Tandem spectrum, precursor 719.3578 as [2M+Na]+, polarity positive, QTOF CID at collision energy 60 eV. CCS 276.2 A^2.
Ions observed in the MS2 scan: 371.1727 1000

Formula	C22H24N2O2
Precursor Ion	C44H48N4NaO4+
Fragments	371.1727 C22H24N2NaO2+
